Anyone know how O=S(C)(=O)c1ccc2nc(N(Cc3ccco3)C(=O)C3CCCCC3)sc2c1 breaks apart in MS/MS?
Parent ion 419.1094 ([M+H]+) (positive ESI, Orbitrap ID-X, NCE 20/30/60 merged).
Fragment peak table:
419.1094 [3] C20H23N2O4S2+; 309.0366 [8] C13H13N2O3S2+; 212.1196 [2]; 83.0855 [8] C6H11+; 81.0334 [100] C5H5O+; 55.0543 [4] C4H7+; 53.0386 [9] C4H5+
